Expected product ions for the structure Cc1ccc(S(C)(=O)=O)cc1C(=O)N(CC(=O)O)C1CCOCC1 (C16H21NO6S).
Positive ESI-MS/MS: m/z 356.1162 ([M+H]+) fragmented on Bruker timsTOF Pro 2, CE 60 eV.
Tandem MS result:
below 5%: 78.0467, 91.0556 [C7H7+], 121.0282 [C7H5O2+], 197.0241 | 5-30%: 77.0388 [C6H5+], 79.0549, 89.0385 [C7H5+], 90.0470 [C7H6+], 169.0325 [C8H9O2S+], 197.0303 | above 30% of base peak: 107.0499
Ion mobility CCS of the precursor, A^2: 180.4
